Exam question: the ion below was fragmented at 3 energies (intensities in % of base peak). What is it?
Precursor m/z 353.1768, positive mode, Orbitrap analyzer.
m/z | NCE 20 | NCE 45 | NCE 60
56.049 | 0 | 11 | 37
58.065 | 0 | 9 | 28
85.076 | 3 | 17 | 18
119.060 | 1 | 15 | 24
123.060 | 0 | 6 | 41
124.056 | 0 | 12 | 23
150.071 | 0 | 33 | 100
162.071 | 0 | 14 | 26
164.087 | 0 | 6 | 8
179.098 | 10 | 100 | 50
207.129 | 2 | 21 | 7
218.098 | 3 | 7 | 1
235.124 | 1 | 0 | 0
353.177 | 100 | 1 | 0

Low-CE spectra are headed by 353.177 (C20H22FN4O+); high-CE spectra are headed by 150.071 (C9H9FN+).
Adduct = [M+H]+
Formula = C20H21FN4O
Smiles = c1cc(F)cc(C2CN(C(=O)C(C)n3cnc4ccccc43)CCN2)c1
